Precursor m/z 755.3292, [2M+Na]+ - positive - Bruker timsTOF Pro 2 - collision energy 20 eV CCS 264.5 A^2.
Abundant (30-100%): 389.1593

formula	C20H22N4O3
precursor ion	C40H44N8NaO6+
fragments	389.1593 C20H22N4NaO3+
